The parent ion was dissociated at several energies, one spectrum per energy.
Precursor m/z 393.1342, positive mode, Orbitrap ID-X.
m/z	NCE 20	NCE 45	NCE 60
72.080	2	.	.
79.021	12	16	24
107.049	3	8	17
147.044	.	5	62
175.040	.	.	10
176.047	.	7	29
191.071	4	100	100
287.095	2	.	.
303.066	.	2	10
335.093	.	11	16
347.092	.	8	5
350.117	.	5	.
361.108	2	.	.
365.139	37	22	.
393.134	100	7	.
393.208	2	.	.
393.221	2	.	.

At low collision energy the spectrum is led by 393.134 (C23H21O6+); at high energy, 191.071 (C11H11O3+) takes over.
adduct	[M+H-H2O]+
formula	C23H22O7
class	Rotenoids
np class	Shikimates and Phenylpropanoids > Isoflavonoids > Rotenoids
name	Sarcolobine
smiles	c1cc2c(c3c1OC1C3C1(C)C)OC1COc3cc(OC)c(OC)cc3C1(O)C2=O
reported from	Sarcolobus globosus
